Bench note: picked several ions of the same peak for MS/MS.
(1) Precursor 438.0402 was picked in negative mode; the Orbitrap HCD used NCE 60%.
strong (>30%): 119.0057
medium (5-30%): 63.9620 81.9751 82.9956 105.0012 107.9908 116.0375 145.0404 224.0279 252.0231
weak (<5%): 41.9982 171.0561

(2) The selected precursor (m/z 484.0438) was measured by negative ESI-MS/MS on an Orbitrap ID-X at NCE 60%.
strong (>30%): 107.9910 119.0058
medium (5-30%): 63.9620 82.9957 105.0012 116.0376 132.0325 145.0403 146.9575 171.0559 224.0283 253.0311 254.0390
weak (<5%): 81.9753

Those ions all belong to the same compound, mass 439.0475 from 438.0402 as [M-H]-; 439.0456 from 484.0438 as [M+HCOO]-.
Question: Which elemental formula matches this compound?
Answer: C18H15F2N3O4S2
Question: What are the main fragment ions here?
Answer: from the [M-H]- precursor, 119.0057 C3HF2N2O-, 116.0375 C7H4N2-, 107.9908 C5H2NS-, 82.9956 C4H3S-, 63.9620 O2S-
Question: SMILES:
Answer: CC1CC(NC(=O)c2ccc(-c3noc(C(F)F)n3)cc2)c2ccsc2S1(=O)=O
